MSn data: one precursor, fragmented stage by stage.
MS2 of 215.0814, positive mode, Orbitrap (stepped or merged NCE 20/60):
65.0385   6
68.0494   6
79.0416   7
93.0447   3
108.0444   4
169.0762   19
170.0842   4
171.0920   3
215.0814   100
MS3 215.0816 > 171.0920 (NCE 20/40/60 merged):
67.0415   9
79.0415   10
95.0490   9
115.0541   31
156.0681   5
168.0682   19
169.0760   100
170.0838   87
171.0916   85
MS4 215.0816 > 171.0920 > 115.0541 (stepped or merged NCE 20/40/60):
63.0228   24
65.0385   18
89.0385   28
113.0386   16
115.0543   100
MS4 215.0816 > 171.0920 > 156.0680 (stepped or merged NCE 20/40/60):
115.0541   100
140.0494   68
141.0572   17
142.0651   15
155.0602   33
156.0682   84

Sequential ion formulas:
C12H11N2O2+ -(CO2)-> C11H11N2+ -(C2H4N2)-> C9H7+
C12H11N2O2+ -(CO2)-> C11H11N2+ -(CH3)-> C10H8N2+
adduct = [M+H]+
formula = C12H10N2O2
smiles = O=C(O)c1ccc(Nc2cccnc2)cc1
name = 4-[(pyridin-3-yl)amino]benzoic acid
